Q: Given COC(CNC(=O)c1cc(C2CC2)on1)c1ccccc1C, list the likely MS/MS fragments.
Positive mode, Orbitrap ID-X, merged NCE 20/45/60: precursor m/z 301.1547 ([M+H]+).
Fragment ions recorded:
(45.0335,23)
(46.0650,3)
(73.0649,6)
(92.0496,6)
(121.0287,50)
(128.0506,11)
(133.0652,5)
(149.0237,4)
(193.0873,19)
(211.0872,2)
(301.1550,100)
